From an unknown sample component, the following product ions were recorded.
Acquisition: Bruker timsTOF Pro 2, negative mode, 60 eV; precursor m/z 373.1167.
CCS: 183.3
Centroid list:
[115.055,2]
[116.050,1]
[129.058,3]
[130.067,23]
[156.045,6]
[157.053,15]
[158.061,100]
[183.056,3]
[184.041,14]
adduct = [M-H]-
formula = C20H17F3N2O2
smiles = O=C(Cc1cc2ccccc2[nH]c1=O)NC(CC(F)(F)F)c1ccccc1
